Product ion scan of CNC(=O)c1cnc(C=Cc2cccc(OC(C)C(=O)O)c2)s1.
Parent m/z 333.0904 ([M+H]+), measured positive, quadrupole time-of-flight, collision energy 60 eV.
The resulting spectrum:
- major [above 30% of base peak]: 174.0374 [C10H8NS+] 231.0588 [C12H11N2OS+]
- moderate [5-30%]: 91.0545 [C7H7+] 115.0538 [C9H7+] 130.0650 172.0209 [C10H6NS+] 173.0297 [C10H7NS+] 176.0340 186.0372 [C11H8NS+] 189.0241 202.0325 [C11H8NOS+] 204.0480 [C11H10NOS+]
- minor [below 5%]: 98.0060 131.0484 [C9H7O+] 144.0436 176.0525 [C10H10NS+]
Collision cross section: 188.3
